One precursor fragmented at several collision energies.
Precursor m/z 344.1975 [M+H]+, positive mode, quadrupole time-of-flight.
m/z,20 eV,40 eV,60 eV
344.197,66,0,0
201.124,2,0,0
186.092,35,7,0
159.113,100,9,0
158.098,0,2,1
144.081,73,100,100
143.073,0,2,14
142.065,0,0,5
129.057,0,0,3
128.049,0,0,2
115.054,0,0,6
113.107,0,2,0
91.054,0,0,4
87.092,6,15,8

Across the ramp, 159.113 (C7H15N2O2+) is the base peak at the low end and 144.081 (C10H10N+) at the high end.
Peak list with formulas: 186.092 C12H12NO+; 159.113 C7H15N2O2+; 144.081 C10H10N+; 143.073 C10H9N+; 87.092 C4H11N2+. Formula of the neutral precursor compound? C19H25N3O3. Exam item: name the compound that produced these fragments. 2-hydroxy-1-{4-[3-(5-methyl-1H-indol-3-yl)propanoyl]piperazin-1-yl}propan-1-one. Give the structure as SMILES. Cc1ccc2[nH]cc(CCC(=O)N3CCN(C(=O)C(C)O)CC3)c2c1.
